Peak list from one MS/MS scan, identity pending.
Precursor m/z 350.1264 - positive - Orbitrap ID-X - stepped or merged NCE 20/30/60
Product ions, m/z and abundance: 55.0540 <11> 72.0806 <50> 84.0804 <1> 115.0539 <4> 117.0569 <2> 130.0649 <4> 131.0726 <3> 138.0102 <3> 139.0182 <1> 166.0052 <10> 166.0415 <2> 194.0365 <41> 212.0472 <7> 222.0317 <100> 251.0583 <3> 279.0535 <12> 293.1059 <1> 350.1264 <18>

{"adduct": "[M+H]+", "formula": "C17H20ClN3O3", "rdbe": "9", "groups": "amide, lactam, benzene ring, piperazine, aryl chloride", "smiles": "CC1(C)CNC(=O)CN1C(=O)c1cc(N2CCCC2=O)ccc1Cl"}
